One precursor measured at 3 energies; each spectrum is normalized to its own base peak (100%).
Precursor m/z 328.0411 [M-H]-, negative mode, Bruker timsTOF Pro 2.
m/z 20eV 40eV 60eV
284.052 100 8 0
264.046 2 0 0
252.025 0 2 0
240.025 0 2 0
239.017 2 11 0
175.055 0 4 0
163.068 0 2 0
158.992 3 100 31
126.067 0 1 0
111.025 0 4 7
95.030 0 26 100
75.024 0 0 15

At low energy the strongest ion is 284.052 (C11H11FN3O3S-), but at high energy 95.030 (C6H4F-) outgrows it.
Write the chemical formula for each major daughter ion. 284.052 C11H11FN3O3S-, 158.992 C6H4FO2S-, 95.030 C6H4F-, 75.024 C6H3-. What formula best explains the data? C12H12FN3O5S. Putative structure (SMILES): O=C(O)c1ccc(S(=O)(=O)Nc2cnn(CCO)c2)cc1F.
